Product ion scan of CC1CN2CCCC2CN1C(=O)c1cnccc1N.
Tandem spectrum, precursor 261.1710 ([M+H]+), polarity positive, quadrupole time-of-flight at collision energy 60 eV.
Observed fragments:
Abundant: 78.0340 93.0448 121.0402
Less abundant: 66.0343 84.0802 95.0605 96.0809 123.0556 124.1123
Low abundance: 68.0488 80.0494 82.0651 94.0651 109.0768 110.0972 133.0398 141.1391
